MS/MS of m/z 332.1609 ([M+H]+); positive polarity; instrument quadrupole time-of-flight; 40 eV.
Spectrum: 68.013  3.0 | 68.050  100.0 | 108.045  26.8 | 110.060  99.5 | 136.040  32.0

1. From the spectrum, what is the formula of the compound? C17H21N3O4
2. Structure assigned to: 4-({[1-(3-cyclopropyl-1,2-oxazole-4-carbonyl)pyrrolidin-3-yl]oxy}methyl)-3,5-dimethyl-1,2-oxazole
3. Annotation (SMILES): Cc1noc(C)c1COC1CCN(C(=O)c2conc2C2CC2)C1
